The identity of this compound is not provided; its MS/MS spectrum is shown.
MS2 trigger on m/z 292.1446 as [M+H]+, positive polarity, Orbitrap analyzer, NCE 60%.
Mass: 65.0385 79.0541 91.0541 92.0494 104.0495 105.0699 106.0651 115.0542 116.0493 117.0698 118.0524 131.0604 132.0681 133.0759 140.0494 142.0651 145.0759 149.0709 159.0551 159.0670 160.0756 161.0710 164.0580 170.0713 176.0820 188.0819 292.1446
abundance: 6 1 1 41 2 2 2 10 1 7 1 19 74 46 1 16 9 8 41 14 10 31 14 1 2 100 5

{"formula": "C18H17N3O", "smiles": "Cn1cnc2cc(C(=O)N3CCc4ccccc4C3)ccc21"}
